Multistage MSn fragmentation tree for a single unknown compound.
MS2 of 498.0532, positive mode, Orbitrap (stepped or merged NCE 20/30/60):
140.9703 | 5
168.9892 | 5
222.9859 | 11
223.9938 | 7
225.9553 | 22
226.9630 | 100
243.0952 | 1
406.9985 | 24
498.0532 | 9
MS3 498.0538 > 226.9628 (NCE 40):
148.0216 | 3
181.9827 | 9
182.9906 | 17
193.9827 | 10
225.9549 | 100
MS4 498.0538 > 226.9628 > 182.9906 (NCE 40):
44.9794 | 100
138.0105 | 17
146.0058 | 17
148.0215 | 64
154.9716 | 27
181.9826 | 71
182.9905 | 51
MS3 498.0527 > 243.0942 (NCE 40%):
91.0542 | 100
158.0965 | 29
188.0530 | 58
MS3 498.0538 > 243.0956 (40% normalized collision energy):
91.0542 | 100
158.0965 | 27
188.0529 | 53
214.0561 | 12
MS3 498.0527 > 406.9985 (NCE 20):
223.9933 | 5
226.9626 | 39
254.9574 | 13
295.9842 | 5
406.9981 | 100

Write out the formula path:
C24H21ClN3OS3+ -(C7H7)-> C17H14ClN3OS3+
- Which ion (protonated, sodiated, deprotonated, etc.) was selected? [M]+
- Elemental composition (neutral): C24H21ClN3OS3+
- SMILES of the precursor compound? CCn1c(=Cc2scc[n+]2Cc2ccccc2)sc(=C2Sc3cc(Cl)ccc3N2C)c1=O
